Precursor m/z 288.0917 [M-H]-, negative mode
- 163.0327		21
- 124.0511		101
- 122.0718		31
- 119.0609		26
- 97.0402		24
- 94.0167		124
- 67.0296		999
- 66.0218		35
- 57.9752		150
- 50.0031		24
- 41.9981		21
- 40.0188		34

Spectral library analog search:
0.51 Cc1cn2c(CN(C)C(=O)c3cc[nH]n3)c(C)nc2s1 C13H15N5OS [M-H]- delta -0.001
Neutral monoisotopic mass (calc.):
289.0997
Elemental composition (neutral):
C13H15N5OS
What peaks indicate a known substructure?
41.9981 = cyanate
Compound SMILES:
Cc1cn2c(CN(C)C(=O)c3cn[nH]c3)c(C)nc2s1
Instrument:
Orbitrap ID-X
CE:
NCE 60%
